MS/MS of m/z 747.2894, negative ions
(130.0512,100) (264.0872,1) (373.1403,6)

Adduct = [2M-H]-
Formula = C19H22N2O6
Smiles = Cc1noc(C)c1COc1ccc(CC(=O)N2CCOC(C(=O)O)C2)cc1
Name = 4-(2-{4-[(3,5-dimethyl-1,2-oxazol-4-yl)methoxy]phenyl}acetyl)morpholine-2-carboxylic acid
Instrument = Bruker timsTOF Pro 2
Collision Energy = 60 eV
Ccs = 262.2
